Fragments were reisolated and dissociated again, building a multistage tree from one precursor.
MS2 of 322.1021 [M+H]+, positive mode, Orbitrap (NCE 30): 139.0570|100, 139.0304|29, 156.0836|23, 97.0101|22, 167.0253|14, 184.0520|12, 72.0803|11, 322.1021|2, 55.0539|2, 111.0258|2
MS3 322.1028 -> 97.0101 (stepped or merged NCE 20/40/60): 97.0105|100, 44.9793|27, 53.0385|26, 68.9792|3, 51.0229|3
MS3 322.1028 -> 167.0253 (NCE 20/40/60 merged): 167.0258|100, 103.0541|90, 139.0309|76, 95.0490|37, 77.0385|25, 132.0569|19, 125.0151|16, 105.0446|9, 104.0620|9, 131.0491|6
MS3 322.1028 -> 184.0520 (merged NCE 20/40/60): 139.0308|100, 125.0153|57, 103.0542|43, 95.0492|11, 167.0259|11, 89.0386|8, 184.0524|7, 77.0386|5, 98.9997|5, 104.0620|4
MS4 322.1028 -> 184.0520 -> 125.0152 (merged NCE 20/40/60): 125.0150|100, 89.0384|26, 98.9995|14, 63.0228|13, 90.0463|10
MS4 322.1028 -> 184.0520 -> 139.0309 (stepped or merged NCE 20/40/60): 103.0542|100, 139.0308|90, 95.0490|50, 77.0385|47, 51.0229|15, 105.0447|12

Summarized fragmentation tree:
C17H21ClNOS+ -(C8H13NS)-> C9H8ClO+
C17H21ClNOS+ -(C8H10S)-> C9H11ClNO+ -(C2H5NO)-> C7H6Cl+
C17H21ClNOS+ -(C8H10S)-> C9H11ClNO+ -(CH3NO)-> C8H8Cl+
Which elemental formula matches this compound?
C17H20ClNOS
Propose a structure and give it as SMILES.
CC(C)(CNC(=O)CCc1cccc(Cl)c1)c1ccsc1
